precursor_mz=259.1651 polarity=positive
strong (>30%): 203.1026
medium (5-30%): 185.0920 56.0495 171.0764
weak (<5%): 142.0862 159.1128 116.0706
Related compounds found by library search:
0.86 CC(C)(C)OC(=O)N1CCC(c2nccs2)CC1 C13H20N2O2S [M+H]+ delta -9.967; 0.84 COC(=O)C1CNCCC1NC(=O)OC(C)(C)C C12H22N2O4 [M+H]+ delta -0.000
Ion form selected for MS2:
[M+H]+
Suggest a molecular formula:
C12H22N2O4
Neutral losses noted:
C4H8 (butene) to 203.1026
Write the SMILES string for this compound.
COC(=O)C1CN(C(=O)OC(C)(C)C)CCC1N
MS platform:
Orbitrap ID-X
CE:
NCE 15
